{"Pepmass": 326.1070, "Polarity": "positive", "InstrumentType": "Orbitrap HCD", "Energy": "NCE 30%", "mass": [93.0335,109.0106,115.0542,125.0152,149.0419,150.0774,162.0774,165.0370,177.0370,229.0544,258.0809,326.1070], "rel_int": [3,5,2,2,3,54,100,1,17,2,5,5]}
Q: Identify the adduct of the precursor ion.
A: [M+H]+
Q: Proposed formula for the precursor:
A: C16H16N5OS+
Q: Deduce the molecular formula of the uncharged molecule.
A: C16H15N5OS
Q: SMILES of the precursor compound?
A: Cn1cnc2c(NCC(c3ccsc3)c3ccco3)ncnc21
